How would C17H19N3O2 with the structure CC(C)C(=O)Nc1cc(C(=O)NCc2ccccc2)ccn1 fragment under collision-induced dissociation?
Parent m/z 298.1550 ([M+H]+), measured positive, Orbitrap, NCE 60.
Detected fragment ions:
strong (>30%): 91.0539 [C7H7+] 95.0600 [C5H7N2+] 228.1130 [C13H14N3O+]
medium (5-30%): 43.0541 [C3H7+] 94.0522 [C5H6N2+] 96.0440 123.0550 [C6H7N2O+] 150.0658 [C7H8N3O+]
